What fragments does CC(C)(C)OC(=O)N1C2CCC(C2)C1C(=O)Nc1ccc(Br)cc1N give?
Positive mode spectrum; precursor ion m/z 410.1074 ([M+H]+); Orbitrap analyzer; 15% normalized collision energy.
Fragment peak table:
abundant, >30%: 310.055
less abundant, 5-30%: 96.081, 292.044, 354.044
